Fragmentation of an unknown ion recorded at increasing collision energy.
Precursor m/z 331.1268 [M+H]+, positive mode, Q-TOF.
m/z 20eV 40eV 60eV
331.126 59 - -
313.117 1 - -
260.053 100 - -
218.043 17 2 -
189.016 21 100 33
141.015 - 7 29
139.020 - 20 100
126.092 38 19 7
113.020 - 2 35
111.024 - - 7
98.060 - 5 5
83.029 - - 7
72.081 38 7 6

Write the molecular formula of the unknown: C15H17F3N2O3
Compound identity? 2-(difluoromethoxy)-4-fluoro-N-[3-oxo-3-(pyrrolidin-1-yl)propyl]benzamide
Inferred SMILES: O=C(NCCC(=O)N1CCCC1)c1ccc(F)cc1OC(F)F
